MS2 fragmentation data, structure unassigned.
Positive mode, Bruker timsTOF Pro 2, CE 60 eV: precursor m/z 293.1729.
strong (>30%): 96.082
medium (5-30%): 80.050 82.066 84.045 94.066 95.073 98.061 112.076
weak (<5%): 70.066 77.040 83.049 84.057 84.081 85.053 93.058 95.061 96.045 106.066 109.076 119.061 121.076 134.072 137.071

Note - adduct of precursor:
[M+H]+
Determine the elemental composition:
C13H20N6O2
What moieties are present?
alcohol, tertiary amine, pyrrolidine
What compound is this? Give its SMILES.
CCCc1nc(CN2CCC(O)(Cn3ccnn3)C2)no1
